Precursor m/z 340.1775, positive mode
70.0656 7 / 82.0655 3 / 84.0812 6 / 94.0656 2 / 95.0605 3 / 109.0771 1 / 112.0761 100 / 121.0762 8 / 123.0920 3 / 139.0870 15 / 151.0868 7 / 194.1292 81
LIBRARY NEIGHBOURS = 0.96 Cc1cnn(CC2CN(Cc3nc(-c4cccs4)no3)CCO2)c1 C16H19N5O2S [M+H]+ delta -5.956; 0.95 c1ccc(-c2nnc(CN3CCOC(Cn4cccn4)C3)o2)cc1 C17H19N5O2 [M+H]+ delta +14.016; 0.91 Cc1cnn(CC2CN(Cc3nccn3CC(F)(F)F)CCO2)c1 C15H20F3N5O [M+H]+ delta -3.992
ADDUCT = [M+H]+
CANDIDATE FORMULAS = C18H21N5O2 (+2.1 ppm), C10H25N7O4S (+4.0 ppm), C10H26ClN9S (-5.4 ppm); 33 CHNOPSFCl formulas within 10 ppm
FORMULA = C18H21N5O2
SMILES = Cc1cnn(CC2CN(Cc3nnc(-c4ccccc4)o3)CCO2)c1
INSTRUMENT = Bruker timsTOF Pro 2
COLLISION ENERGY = 40 eV
CCS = 181.2
